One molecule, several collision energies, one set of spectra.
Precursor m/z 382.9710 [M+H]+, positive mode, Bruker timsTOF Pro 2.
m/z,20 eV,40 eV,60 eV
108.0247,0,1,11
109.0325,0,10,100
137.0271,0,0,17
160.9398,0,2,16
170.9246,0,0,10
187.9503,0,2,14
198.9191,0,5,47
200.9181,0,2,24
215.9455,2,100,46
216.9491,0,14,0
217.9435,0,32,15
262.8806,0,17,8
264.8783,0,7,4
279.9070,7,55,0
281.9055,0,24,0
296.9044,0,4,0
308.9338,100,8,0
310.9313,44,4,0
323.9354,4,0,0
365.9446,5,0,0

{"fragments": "308.9338 C8H7BrFN2O3S+, 279.9070 C7H4BrFNO3S+, 262.8806 C7HBrFO3S+, 215.9455 C7H4BrFNO+, 198.9191 C7HBrFO+, 187.9503 C6H4BrFN+, 108.0247 C6H3FN+", "formula": "C11H12BrFN2O5S", "smiles": "N(CCC(=O)OC)S(=O)(=O)c1cc(C(N)=O)c(F)cc1Br"}
